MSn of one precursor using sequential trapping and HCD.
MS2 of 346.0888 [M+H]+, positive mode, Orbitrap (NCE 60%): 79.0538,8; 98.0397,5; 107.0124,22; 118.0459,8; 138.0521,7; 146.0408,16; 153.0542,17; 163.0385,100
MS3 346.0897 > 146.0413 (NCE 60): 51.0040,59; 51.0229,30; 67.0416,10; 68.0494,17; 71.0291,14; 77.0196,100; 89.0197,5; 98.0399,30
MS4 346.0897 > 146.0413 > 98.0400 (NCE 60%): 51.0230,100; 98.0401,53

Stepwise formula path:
C15H15F3NO5+ -(C9H9FO4)-> C6H6F2NO+ -(CHFO)-> C5H5FN+
- Best-fit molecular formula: C15H14F3NO5
- Any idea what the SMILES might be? O=C(c1ccc2c(c1)OCCO2)N1CCC(C(=O)O)(C(F)(F)F)C1
